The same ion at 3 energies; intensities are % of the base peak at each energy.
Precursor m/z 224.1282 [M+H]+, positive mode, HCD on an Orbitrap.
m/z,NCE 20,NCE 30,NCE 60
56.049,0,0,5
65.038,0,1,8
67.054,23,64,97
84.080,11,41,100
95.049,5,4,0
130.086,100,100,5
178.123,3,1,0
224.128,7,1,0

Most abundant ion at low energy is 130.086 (C6H12NO2+); at high energy it is 84.080 (C5H10N+).
FRAGMENTS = 130.086 C6H12NO2+, 84.080 C5H10N+, 67.054 C5H7+
FORMULA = C12H17NO3
SMILES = C1(C(=O)N2CCCCC2C(=O)O)CC=CC1
